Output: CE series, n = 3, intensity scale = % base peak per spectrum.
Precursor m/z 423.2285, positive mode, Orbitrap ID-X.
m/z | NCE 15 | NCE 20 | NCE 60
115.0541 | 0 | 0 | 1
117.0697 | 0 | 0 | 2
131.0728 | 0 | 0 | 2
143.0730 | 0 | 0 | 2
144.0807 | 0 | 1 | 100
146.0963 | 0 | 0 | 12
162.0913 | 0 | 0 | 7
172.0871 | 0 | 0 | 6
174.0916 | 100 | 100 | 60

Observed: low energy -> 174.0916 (C11H12NO+) base peak; high energy -> 144.0807 (C10H10N+) base peak.
In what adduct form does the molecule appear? [M+H]+
What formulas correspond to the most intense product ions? 174.0916 C11H12NO+, 146.0963 C10H12N+, 144.0807 C10H10N+
So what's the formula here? C25H30N2O4
What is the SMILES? CCOC1CCN(Cc2c(OC)cc(C)c3[nH]ccc23)C(c2ccc(C(=O)O)cc2)C1
Common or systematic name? Iptacopan
